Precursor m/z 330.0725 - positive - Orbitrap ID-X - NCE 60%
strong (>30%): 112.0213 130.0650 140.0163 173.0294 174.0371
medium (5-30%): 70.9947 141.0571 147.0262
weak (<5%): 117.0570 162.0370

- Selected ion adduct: [M+H]+
- Formula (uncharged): C16H15N3OS2
- Putative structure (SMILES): Cc1nc(C)c(C(=O)NCc2cccnc2-c2cccs2)s1
